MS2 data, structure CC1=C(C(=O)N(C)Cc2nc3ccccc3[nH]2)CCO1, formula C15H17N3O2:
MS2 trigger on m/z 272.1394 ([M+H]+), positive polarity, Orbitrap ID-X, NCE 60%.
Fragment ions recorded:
132.081 : 88; 131.061 : 62 (C8H7N2+); 130.066 : 45; 119.061 : 32 (C7H7N2+); 113.071 : 35; 111.044 : 999 (C6H7O2+); 95.061 : 250; 69.034 : 707 (C4H5O+); 43.018 : 363 (C2H3O+); 41.039 : 35 (C3H5+)
